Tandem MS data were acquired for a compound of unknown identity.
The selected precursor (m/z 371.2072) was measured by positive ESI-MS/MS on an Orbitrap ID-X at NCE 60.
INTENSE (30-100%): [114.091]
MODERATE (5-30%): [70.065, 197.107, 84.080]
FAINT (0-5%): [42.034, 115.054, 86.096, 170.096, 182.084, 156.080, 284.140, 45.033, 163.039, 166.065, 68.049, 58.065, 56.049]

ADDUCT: [M+H]+
NEUTRAL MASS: 370.2005
PRECURSOR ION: C20H27N4O3+
FRAGMENTS: 197.107 C13H13N2+; 114.091 C6H12NO+; 70.065 C4H8N+
FORMULA: C20H26N4O3
RDBE: 10
GROUPS: tertiary amine, carbamate, benzene ring, morpholine, pyrazole
SMILES: c1ccc2c(c1)CN(C(=O)OCCN1CCOCC1)CC2c1cnn(C)c1
